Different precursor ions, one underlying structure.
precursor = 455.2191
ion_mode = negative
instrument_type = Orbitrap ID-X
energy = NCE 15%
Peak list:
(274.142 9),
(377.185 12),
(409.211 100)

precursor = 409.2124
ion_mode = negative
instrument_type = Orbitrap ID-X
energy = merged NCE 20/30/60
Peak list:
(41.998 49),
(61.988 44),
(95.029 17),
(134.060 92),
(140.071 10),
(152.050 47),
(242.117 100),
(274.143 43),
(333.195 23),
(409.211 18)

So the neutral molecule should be 410.2209 from 455.2191 as [M+HCOO]-, 410.2197 from 409.2124 as [M-H]-.
What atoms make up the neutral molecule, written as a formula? C24H30N2O4
Main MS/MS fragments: from the [M-H]- precursor, 333.195 C22H25N2O-; 274.143 C16H20NO3-; 242.117 C15H16NO2-; 134.060 C8H8NO-; 41.998 CNO-
SMILES: COC(=O)C(CC(C)C)NC(=O)C(Cc1ccccc1)NC(=O)c1ccc(C)cc1
